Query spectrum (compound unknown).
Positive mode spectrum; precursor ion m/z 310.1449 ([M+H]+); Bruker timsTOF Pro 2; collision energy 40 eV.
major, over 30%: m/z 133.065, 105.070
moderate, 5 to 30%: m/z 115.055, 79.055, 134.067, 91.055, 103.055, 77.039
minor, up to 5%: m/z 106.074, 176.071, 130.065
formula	C19H19NO3
smiles	CCc1ccccc1C(=O)Nc1ccc(C2CC2C(=O)O)cc1
name	rac-(1R,2R)-2-[4-(2-ethylbenzamido)phenyl]cyclopropane-1-carboxylic acid
